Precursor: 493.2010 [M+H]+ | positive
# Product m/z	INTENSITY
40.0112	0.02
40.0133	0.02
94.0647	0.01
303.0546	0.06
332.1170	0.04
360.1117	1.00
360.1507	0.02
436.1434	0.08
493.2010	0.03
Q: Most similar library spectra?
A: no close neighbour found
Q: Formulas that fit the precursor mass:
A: C25H28N6O3S (-1.3 ppm), C29H29FO6 (-2.2 ppm), C16H37ClN6O5S2 (-3.7 ppm); 157 CHNOPSFCl formulas within 5 ppm
Q: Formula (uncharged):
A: C25H28N6O3S
Q: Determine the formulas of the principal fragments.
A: 436.1434 C22H22N5O3S+, 360.1117 C16H18N5O3S+, 332.1170 C15H18N5O2S+, 303.0546 C13H11N4O3S+
Q: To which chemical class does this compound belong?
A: Organoheterocyclic compounds / Tetrahydroisoquinolines
Q: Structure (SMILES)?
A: O=C(NC1CC1)C1CCCN(c2nc3ncn(CC(=O)N4CCc5ccccc5C4)c(=O)c3s2)C1
Q: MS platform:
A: Orbitrap ID-X
Q: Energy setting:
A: NCE 30
